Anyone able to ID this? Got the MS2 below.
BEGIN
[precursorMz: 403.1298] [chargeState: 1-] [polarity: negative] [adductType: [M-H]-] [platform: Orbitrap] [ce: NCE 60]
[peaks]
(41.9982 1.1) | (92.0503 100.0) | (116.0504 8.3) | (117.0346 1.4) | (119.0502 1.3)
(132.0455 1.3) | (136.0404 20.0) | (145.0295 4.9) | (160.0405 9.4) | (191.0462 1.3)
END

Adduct [M-H]- -> M = 403.1298 + 1.0073 = 404.1371 Da
Within 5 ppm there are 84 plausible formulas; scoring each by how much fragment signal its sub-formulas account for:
C23H20N2O5 -0.4 ppm, 100%
C13H18F2N8O5 +0.6 ppm, 100%
C15H24N4O7S +1.3 ppm, 100%
C18H21ClN6O3 +1.8 ppm, 100%
C16H20N8O3S -2.1 ppm, 100%
Equal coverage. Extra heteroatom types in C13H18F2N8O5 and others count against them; C23H20N2O5 stands (-0.4 ppm, RDBE 15).
Going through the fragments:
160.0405 C9H6NO2-, loss of C14H13NO3
145.0295 C9H5O2-, loss of C14H14N2O3
136.0404 C7H6NO2-, loss of C16H13NO3
116.0504 C8H6N-, loss of C15H13NO5
92.0503 C6H6N-, loss of C17H13NO5
Observed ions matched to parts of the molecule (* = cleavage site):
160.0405 *C(=O)C(*)NC(=O)c1ccccc1
145.0295 *C(=O)C(*)Cc1ccc(O)cc1
136.0404 *Nc1ccc(C(=O)O)cc1
92.0503 *Nc1ccc(*)cc1
Class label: Carboxylic acids and derivatives / Amino acids, peptides, and analogues
Best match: bentiromide (C23H20N2O5), SMILES C(Cc1ccc(O)cc1)(NC(=O)c1ccccc1)C(=O)Nc1ccc(C(=O)O)cc1
Stereochemistry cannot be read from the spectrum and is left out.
